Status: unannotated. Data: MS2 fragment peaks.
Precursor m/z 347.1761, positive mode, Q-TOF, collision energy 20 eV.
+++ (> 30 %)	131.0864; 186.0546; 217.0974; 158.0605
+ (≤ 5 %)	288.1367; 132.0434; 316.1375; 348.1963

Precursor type [M+H]+; M(neutral) = 347.1761 - 1.0073 = 346.1688 Da.
Elemental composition C22H22N2O2 (+2.0 ppm, RDBE 13), picked from 56 formulas within 10 ppm.
Key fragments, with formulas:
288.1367 C20H18NO+, loss of C2H5NO
217.0974 C12H13N2O2+, loss of C10H10
186.0546 C11H8NO2+, loss of C11H15N
158.0605 C10H8NO+, loss of C12H15NO
131.0864 C10H11+, loss of C12H12N2O2
Candidate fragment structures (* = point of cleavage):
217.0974 *N(C)C(=O)CN1C(=C)c2ccccc2C1=O
186.0546 *C(=O)CN1C(=C)c2ccccc2C1=O
158.0605 *CN1C(=C)c2ccccc2C1=O
131.0864 *C1CCCc2ccccc21
The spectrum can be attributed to N-methyl-2-(1-methylidene-3-oxo-2,3-dihydro-1H-isoindol-2-yl)-N-(1,2,3,4-tetrahydronaphthalen-1-yl)acetamide, C22H22N2O2, C=C1c2ccccc2C(=O)N1CC(=O)N(C)C1CCCc2ccccc21.
